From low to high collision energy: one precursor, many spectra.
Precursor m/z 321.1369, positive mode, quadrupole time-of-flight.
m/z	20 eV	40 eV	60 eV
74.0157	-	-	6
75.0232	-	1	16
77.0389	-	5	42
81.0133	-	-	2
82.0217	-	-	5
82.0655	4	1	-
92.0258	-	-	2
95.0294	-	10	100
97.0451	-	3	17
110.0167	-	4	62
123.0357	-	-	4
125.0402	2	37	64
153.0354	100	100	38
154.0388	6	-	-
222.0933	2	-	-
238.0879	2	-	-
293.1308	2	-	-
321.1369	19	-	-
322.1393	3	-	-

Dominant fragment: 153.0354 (C8H6FO2+) at low energy, 95.0294 (C6H4F+) at high energy.
ADDUCT	[M+H]+
FRAGMENTS	153.0354 C8H6FO2+, 125.0402 C7H6FO+, 97.0451 C6H6F+, 95.0294 C6H4F+, 77.0389 C6H5+, 75.0232 C6H3+
FORMULA	C15H17FN4O3
SMILES	COc1cc(C(=O)N2CCC(O)(Cn3ccnn3)C2)ccc1F
